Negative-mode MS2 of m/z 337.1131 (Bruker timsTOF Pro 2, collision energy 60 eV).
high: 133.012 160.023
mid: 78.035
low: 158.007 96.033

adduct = [M-H]-
formula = C18H18N4OS
groups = urea; benzene ring; pyridine; thiazole
smiles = CC(NC(=O)NCc1cccnc1)c1nc(-c2ccccc2)cs1
